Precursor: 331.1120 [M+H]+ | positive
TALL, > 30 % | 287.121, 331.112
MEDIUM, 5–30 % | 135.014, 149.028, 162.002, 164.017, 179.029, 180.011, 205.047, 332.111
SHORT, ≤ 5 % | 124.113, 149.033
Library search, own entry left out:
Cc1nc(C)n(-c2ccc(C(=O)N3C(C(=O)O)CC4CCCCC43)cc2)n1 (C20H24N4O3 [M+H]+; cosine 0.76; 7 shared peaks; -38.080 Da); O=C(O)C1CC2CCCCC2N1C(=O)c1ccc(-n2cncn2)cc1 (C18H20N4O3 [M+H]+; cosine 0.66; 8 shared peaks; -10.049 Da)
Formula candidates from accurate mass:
C8H20FN6O3PS (+2.4 ppm), C17H18N2O3S (+2.8 ppm), C19H16F2O3 (-6.1 ppm); 74 CHNOPSFCl formulas within 10 ppm
Deduce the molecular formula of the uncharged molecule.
C17H18N2O3S
Formula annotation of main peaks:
287.121 C16H19N2OS+, 179.029 C8H7N2OS+, 164.017 C8H6NOS+, 162.002 C8H4NOS+, 135.014 C7H5NS+
Identify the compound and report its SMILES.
O=C(O)C1CC2CCCCC2N1C(=O)c1ccc2ncsc2c1
Instrument:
Bruker timsTOF Pro 2
CE:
stepped 20/40/60 eV
Collision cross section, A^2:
183.3
